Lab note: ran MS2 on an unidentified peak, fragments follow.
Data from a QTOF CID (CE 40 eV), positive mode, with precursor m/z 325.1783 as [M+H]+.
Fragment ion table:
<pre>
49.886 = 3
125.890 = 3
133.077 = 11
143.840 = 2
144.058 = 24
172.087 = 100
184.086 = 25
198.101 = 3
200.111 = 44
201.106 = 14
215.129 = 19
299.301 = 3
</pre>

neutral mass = 324.1699
precursor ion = C17H21N6O+
formula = C17H20N6O
rdbe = 11
groups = tertiary amine; nitrile; pyridine; piperazine
smiles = Cc1ccc(C#N)c(N2CCN(C)C(c3nc(C4CC4)no3)C2)n1
